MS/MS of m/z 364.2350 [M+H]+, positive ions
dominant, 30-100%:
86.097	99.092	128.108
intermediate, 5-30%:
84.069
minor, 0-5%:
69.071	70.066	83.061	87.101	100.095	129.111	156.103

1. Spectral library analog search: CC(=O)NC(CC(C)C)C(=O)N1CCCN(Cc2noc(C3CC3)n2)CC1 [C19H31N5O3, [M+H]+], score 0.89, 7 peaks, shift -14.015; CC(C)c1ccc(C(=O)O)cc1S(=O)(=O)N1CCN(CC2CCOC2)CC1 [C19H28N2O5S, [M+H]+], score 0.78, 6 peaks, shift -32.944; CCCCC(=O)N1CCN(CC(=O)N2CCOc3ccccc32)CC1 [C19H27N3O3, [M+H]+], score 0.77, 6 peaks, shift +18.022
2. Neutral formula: C18H29N5O3
3. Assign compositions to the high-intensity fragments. 128.108 C7H14NO+; 99.092 C5H11N2+; 86.097 C5H12N+; 84.069 C4H8N2+; 83.061 C4H7N2+
4. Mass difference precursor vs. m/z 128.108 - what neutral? C11H16N4O2
5. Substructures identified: amide; tertiary amine; piperazine
6. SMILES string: CCC(C)C(NC(C)=O)C(=O)N1CCN(C)C(c2nc(C3CC3)no2)C1
7. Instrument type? Bruker timsTOF Pro 2
8. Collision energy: 40 eV
9. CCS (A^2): 190.9
